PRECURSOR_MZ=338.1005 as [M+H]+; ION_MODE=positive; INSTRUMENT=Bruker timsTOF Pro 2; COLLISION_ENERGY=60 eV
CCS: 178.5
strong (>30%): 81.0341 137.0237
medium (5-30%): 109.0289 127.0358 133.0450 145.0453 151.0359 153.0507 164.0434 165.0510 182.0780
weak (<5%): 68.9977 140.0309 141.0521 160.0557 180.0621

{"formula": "C17H14F3NO3", "fragments": "137.0237 C7H5O3+; 133.0450 C9H6F+; 109.0289 C6H5O2+", "groups": "amide; phenol; benzene ring; pyrrolidine; aryl fluoride", "smiles": "O=C(c1ccc(O)cc1O)N1CCC(F)(c2cc(F)cc(F)c2)C1"}
